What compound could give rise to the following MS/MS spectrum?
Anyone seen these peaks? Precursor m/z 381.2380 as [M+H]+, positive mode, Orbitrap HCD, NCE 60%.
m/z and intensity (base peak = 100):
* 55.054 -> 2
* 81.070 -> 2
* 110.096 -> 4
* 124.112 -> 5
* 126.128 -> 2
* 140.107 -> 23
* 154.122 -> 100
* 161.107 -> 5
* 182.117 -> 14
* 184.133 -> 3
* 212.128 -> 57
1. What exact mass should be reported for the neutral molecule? 380.2311
2. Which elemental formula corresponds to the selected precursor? C20H33N2O5+
3. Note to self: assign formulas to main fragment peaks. 212.128 C11H18NO3+; 154.122 C9H16NO+; 140.107 C8H14NO+
4. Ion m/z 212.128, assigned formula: C11H18NO3+
5. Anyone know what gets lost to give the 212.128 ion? C9H15NO2
6. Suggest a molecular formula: C20H32N2O5
7. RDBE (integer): 6
8. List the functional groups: amide, pyrrolidine
9. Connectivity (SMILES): CC1(C)CN(C(=O)COCC(=O)N2CC(C)(C)C3COCC32)C2COCC21
